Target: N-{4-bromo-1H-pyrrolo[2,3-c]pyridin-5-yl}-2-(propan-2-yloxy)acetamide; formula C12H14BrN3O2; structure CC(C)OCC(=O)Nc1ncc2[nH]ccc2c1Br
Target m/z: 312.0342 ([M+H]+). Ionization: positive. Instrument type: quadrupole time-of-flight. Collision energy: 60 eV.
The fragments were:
194.9554 100 C7H4BrN2+
144.0558 80 C8H6N3+
116.0373 57 C7H4N2+
118.0528 56 C7H6N2+
117.0447 34 C7H5N2+
133.0638 32
223.9822 31 C8H7BrN3+
119.0603 28 C7H7N2+
106.0530 24
143.0481 24
211.9817 14 C7H7BrN3+
221.9665 9 C8H5BrN3+
251.9771 9 C9H7BrN3O+
105.0452 7
105.9292 6
92.0500 6
196.9709 6 C7H6BrN2+
